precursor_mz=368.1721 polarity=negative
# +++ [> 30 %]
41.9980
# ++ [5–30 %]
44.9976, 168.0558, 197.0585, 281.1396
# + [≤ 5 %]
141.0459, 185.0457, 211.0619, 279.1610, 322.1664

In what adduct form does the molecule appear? [M+HCOO]-. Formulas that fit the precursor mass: C10H25N7O3S (-0.2 ppm), C18H29NS2 (-0.8 ppm), C14H26FNO6 (-1.6 ppm), C18H21N5O (-2.2 ppm); 11 CHNOPSFCl formulas within 5 ppm. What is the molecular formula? C18H21N5O. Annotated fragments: 322.1664 C18H20N5O-, 281.1396 C16H17N4O-, 211.0619 C11H7N4O-, 168.0558 C10H6N3-. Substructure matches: benzene ring. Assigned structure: Cc1nnc(-c2nnc(NCC3CCCCC3)c3ccccc23)o1. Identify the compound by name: N-(CYCLOHEXYLMETHYL)-4-(5-METHYL-1,3,4-OXADIAZOL-2-YL)PHTHALAZIN-1-AMINE. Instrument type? Orbitrap ID-X. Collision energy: NCE 60%.
